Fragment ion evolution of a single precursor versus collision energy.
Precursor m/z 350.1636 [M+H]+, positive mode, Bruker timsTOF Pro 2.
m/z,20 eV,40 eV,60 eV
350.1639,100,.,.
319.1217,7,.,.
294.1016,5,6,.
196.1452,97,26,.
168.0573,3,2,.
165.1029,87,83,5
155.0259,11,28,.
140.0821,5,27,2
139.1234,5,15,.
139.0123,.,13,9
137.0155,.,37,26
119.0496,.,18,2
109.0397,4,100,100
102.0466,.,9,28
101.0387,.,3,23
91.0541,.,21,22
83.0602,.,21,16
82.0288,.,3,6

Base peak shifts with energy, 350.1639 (C18H25ClN3O2+) first, then 109.0397 (C5H5N2O+) at the top of the ramp.
{"fragments": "196.1452 C10H18N3O+; 165.1029 C9H13N2O+; 155.0259 C8H8ClO+; 140.0821 C6H10N3O+; 139.1234 C8H15N2+; 137.0155 C8H6Cl+; 119.0496 C8H7O+; 109.0397 C5H5N2O+", "formula": "C18H24ClN3O2", "smiles": "Cc1c(C(=O)N(C)C(CO)c2ccc(Cl)cc2)cnn1CC(C)C", "name": "N-[1-(4-chlorophenyl)-2-hydroxyethyl]-N,5-dimethyl-1-(2-methylpropyl)-1H-pyrazole-4-carboxamide"}
